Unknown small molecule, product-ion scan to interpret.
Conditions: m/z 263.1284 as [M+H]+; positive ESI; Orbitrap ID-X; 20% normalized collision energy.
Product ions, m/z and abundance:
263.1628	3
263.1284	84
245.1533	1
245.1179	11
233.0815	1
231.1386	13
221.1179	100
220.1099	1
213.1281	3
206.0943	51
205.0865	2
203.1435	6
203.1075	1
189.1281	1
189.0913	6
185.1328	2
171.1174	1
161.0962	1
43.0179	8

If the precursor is [M+H]+, then M = 263.1284 - 1.0073 = 262.1211 Da.
Of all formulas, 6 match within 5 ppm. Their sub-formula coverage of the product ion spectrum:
C12H19FO5 -2.0 ppm, 4%
C15H18O4 +2.3 ppm, 99%
C13H20F2OS +3.2 ppm, 82%
Anyone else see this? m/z 231.1386 fits C15H19O2+ from C15H18O4 but nothing from C13H20F2OS.
Going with C15H18O4 here - most fragments fit it, +2.3 ppm off, RDBE 7.
Fragment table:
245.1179 C15H17O3+, loss of water (H2O)
231.1386 C15H19O2+, loss of O2
221.1179 C13H17O3+, loss of C2H2O
206.0943 C12H14O3+, loss of C3H5O
43.0179 C2H3O+, loss of C13H16O3
Each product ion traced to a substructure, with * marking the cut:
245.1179 *c1c(OC)cc(C(C)=O)c(OC)c1C=CC(*)(C)C
221.1179 *c1cc(OC)c2c(c1OC)C=CC(C)(C)O2
Identified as COc1cc(C(C)=O)c(OC)c2c1OC(C)(C)C=C2 (molecular formula C15H18O4).
Ontology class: 1-benzopyrans
